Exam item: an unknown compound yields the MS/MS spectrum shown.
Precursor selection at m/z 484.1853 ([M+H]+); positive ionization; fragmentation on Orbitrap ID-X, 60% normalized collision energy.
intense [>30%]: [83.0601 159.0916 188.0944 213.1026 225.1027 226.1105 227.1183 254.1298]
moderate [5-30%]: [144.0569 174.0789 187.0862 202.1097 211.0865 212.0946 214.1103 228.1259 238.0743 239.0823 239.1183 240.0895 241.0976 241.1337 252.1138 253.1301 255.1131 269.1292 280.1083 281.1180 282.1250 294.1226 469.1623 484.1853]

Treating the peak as [M+H]+ leaves a neutral of 484.1853 - 1.0073 = 483.1780 Da.
Candidate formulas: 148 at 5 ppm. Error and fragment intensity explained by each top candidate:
C23H25F4N3O4 -0.2 ppm, 100%
C21H22FN9O4 +0.3 ppm, 100%
C22H26N7O4P -0.8 ppm, 100%
C23H26ClN7O3 -1.1 ppm, 100%
C26H24F3N3O3 +2.2 ppm, 97%
Tied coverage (C26H24F3N3O3 / C23H25F4N3O4). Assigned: C26H24F3N3O3 | +2.2 ppm | RDBE 15
Proposed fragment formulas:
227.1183 C14H15N2O+, loss of C12H10F3NO2
226.1105 C14H14N2O+, loss of C12H11F3NO2
225.1027 C14H13N2O+, loss of C12H12F3NO2
213.1026 C13H13N2O+, loss of C13H12F3NO2
188.0944 C11H12N2O+, loss of C15H13F3NO2
159.0916 C10H11N2+, loss of C16H14F3NO3
83.0601 C4H7N2+, loss of C22H18F3NO3
Fragmentation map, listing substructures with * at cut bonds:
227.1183 *CC(*)=Cc1ccc(-n2cnc(C)c2)c(OC)c1
226.1105 *CC(*)=Cc1ccc(-n2cnc(C)c2)c(OC)c1
225.1027 *CC(*)=Cc1ccc(-n2cnc(C)c2)c(OC)c1
213.1026 *C(*)=Cc1ccc(-n2cnc(C)c2)c(OC)c1
Identified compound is gamma-Secretase Modulators; C26H24F3N3O3; COc1cc(C=C2CCC3COCC(c4cc(F)c(F)c(F)c4)N3C2=O)ccc1-n1cnc(C)c1
